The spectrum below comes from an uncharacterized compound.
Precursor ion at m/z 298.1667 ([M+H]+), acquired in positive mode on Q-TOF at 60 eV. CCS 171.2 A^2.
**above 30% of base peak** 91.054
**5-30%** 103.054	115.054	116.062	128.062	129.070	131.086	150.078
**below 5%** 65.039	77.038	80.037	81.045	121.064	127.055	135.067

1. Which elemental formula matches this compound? C16H19N5O
2. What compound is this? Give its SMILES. Cc1nnc2ccc(NC(CCCO)c3ccccc3)nn12
3. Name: 4-({3-methyl-[1,2,4]triazolo[4,3-b]pyridazin-6-yl}amino)-4-phenylbutan-1-ol
